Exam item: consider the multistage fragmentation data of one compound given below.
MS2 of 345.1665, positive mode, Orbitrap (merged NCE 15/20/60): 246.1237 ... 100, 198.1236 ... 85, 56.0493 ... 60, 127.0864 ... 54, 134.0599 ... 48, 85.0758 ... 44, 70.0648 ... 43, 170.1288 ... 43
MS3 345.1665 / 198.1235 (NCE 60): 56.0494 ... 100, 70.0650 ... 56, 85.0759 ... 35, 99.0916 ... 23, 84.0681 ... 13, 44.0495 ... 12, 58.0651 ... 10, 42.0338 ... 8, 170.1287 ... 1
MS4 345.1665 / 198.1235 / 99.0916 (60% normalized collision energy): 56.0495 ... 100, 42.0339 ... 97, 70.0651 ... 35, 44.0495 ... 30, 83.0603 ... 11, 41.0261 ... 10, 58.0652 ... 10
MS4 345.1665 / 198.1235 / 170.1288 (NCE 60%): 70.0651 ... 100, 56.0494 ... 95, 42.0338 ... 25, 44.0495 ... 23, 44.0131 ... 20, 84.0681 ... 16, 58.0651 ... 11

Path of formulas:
C16H21N6O3+, minus C7H5N3O gives C9H16N3O2+, minus C4H5NO2 gives C5H11N2+
C16H21N6O3+, minus C7H5N3O gives C9H16N3O2+, minus CO gives C8H16N3O+
- Precursor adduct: [M+H]+
- So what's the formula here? C16H20N6O3
- Structure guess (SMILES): CCNC(=O)N1CCN(C(=O)Cn2nnc3ccccc3c2=O)CC1
